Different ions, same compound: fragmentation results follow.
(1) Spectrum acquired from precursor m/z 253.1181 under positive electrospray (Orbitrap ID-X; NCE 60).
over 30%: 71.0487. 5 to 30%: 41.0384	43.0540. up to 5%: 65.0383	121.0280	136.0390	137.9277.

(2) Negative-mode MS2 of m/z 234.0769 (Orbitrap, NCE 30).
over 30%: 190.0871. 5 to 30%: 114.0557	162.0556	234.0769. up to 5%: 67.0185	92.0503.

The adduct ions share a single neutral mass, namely 235.0843 from 253.1181 as [M+NH4]+; 235.0842 from 234.0769 as [M-H]-.
- What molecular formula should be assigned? C12H13NO4
- Assign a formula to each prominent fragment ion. from the [M-H]- precursor, 190.0871 C11H12NO2-, 162.0556 C9H8NO2-, 114.0557 C5H8NO2-, 92.0503 C6H6N-, 67.0185 C4H3O-
- SMILES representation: c1cc(NC(=O)C2CCCO2)cc(C(=O)O)c1
